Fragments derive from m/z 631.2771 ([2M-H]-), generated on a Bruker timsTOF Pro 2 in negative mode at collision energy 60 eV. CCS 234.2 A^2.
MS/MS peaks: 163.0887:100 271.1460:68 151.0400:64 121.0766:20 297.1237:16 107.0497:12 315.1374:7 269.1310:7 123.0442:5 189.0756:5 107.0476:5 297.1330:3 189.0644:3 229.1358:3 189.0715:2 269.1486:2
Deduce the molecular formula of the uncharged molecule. C17H20N2O4. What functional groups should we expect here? carboxylic acid, amide, benzene ring. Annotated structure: CC(=O)Nc1cc(NC(=O)C2CC=CCC2C(=O)O)ccc1C.
